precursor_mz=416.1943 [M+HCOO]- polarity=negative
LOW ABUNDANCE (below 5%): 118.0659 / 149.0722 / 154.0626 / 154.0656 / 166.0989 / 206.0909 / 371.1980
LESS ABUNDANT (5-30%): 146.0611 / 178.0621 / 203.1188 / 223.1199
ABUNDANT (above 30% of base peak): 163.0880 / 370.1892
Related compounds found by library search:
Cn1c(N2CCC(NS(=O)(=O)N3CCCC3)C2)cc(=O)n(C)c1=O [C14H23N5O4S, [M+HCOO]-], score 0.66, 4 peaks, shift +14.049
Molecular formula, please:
C19H25N5O3
Key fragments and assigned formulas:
370.1892 C19H24N5O3-, 203.1188 C12H15N2O-, 163.0880 C9H11N2O-
Double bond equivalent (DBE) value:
10
Which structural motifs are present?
amide, pyridine, pyrrolidine, pyrimidine
Proposed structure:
Cc1cncc(CCC(=O)NC2CCN(c3cc(=O)n(C)c(=O)n3C)C2)c1
Which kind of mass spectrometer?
Bruker timsTOF Pro 2
CE:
40 eV
CCS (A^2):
200.2
